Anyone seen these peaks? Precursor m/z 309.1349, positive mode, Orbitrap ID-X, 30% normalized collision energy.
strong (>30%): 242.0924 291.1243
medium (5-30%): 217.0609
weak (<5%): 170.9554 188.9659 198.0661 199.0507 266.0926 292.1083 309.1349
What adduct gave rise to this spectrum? [M+H]+
Give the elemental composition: C17H16N4O2
Fragment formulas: 292.1083 C17H14N3O2+, 291.1243 C17H15N4O+, 242.0924 C13H12N3O2+, 198.0661 C11H8N3O+
Give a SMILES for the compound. c1cccc2c1-c1n[nH]c(C(=O)NCCn3cccc3)c1CO2
